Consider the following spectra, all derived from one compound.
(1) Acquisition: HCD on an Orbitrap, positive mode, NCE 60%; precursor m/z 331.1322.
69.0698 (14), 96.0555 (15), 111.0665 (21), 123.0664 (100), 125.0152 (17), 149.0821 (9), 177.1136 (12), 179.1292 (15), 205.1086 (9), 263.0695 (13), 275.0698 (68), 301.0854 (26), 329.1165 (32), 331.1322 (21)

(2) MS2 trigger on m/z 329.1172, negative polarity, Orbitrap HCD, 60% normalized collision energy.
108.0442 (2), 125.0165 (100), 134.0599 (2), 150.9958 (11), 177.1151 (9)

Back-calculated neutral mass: 330.1249 from 331.1322 as [M+H]+, 330.1245 from 329.1172 as [M-H]-.
1. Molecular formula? C17H19ClN4O
2. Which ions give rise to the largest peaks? from the [M-H]- precursor, 177.1151 C9H13N4-, 150.9958 C8H4ClO-, 125.0165 C7H6Cl-
3. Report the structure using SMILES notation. c1(CC(=O)Nc2cnc(N3CCCCC3)nc2)ccc(Cl)cc1
4. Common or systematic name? 2-(4-CHLOROPHENYL)-N-[2-(PIPERIDIN-1-YL)PYRIMIDIN-5-YL]ACETAMIDE
